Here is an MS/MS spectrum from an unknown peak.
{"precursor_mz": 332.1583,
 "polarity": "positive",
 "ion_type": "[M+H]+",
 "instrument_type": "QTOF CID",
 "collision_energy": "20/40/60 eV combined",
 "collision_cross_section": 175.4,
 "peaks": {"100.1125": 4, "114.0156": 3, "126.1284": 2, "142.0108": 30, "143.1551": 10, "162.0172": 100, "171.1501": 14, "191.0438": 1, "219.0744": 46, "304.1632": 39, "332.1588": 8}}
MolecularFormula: C15H20F3N3O2. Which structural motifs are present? amide; lactam; trifluoromethyl. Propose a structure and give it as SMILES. C1(CC(C)C)C(=O)NCCCN1C(=O)c1c[nH]c(C(F)(F)F)c1. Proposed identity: 3-(2-methylpropyl)-4-[5-(trifluoromethyl)-1H-pyrrole-3-carbonyl]-1,4-diazepan-2-one.
